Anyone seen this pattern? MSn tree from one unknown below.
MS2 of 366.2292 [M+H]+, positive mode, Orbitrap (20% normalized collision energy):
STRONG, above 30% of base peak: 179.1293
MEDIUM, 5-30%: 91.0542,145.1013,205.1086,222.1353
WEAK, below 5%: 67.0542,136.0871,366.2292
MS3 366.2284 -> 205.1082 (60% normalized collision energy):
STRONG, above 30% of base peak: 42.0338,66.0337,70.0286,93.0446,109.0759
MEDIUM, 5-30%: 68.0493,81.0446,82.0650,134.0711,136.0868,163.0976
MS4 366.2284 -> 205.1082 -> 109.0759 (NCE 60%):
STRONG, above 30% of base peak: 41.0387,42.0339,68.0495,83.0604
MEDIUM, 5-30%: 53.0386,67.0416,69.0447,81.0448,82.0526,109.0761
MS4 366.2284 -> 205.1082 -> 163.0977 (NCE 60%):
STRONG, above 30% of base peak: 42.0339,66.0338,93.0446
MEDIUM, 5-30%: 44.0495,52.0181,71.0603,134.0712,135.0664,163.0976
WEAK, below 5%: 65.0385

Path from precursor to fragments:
C21H28N5O+ -(C11H15N)-> C10H13N4O+ -(C4H4N2O)-> C6H9N2+
C21H28N5O+ -(C11H15N)-> C10H13N4O+ -(C2H2O)-> C8H11N4+
Proposed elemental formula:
C21H27N5O
SMILES:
C=CCCC(NC(=O)N1CCN(c2nccnc2C)CC1)c1ccccc1
